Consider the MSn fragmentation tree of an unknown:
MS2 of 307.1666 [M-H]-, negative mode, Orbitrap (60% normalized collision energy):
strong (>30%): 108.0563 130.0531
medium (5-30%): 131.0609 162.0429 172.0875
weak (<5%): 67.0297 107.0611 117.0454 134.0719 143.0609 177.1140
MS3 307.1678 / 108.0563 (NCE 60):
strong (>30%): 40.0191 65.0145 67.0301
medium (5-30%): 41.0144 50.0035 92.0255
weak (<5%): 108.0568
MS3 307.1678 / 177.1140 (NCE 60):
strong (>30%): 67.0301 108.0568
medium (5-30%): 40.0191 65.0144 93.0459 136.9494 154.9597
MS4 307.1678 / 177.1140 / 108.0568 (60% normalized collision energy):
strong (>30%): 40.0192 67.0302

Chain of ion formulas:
C17H19N6-, minus C12H13N3 gives C5H6N3-
C17H19N6-, minus C8H6N2 gives C9H13N4-, minus C4H7N gives C5H6N3-
Formula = C17H20N6
Smiles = Cc1nccc(N2CCN(Cc3nc4ccccc4[nH]3)CC2)n1
